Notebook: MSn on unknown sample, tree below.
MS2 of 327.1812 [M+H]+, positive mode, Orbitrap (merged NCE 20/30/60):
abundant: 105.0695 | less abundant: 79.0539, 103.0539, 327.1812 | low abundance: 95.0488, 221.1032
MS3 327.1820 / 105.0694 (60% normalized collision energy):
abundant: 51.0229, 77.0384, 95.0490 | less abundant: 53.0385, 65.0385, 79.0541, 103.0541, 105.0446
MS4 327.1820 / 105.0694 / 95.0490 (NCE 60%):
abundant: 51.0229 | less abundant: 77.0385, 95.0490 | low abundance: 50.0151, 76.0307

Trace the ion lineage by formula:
C18H23N4O2+, minus C10H14N4O2 gives C8H9+
1. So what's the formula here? C18H22N4O2
2. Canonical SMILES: Cc1ccccc1CN(C)C(=O)c1ccnc(N2CCOCC2)n1
